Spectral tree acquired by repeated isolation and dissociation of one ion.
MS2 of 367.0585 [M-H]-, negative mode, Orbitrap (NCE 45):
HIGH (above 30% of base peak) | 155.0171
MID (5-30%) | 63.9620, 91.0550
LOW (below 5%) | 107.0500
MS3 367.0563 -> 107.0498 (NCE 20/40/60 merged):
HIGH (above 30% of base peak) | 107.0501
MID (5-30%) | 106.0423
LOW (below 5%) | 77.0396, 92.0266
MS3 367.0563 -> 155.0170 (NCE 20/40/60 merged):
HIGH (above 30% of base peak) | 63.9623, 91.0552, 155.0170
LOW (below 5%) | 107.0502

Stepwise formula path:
C19H15N2O2S2- -(C12H8N2S)-> C7H7O2S-
1. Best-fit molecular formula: C19H16N2O2S2
2. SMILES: Cc1ccc(S(=O)(=O)Nc2cc(-c3ccc(C#N)s3)ccc2C)cc1
